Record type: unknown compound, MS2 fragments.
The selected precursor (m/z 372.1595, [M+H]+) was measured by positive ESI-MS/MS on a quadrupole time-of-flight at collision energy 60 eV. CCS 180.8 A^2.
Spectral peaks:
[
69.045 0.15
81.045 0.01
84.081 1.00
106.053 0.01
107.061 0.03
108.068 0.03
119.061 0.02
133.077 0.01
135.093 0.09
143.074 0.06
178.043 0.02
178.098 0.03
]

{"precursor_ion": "C19H23ClN5O+", "fragments": "178.098 C9H12N3O+; 143.074 C10H9N+; 135.093 C8H11N2+; 84.081 C5H10N+; 69.045 C3H5N2+", "diagnostic_ions": "84.081 = tetrahydropyridinium (piperidine type)", "formula": "C19H22ClN5O", "rdbe": "11", "smiles": "C1CCCC(c2ncc[nH]2)N1C(=O)NCCc1c[nH]c2ccc(Cl)cc12"}
